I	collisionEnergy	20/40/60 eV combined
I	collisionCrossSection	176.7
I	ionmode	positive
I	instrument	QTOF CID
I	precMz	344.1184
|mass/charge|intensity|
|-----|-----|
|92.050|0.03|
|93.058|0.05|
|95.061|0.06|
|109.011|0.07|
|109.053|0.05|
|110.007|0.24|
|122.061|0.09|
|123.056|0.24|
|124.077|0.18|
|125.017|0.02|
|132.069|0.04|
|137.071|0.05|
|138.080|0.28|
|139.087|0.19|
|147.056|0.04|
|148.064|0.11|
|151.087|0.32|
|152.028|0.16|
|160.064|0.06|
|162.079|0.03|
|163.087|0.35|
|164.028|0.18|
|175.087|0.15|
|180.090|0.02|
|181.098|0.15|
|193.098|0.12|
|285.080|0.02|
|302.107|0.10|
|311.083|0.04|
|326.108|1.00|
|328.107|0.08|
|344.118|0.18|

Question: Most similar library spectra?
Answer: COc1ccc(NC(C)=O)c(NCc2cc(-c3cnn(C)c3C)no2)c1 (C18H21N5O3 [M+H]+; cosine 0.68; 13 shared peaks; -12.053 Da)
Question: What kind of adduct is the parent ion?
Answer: [M+H]+
Question: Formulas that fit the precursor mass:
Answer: C14H24Cl2FNO3 (-1.8 ppm), C16H17N5O2S (+2.4 ppm), C9H17F3N7O2P (-6.5 ppm), C10H19ClF5N3O2 (+7.4 ppm); 72 CHNOPSFCl formulas within 10 ppm
Question: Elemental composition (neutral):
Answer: C16H17N5O2S
Question: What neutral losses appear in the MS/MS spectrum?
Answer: H2O (water) to 326.108
Question: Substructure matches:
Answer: amide; methoxy; aniline nitrogen; benzene ring; thiophene
Question: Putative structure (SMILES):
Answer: c1cc(OC)cc(NCc2nc(-c3cccs3)n[nH]2)c1NC(C)=O
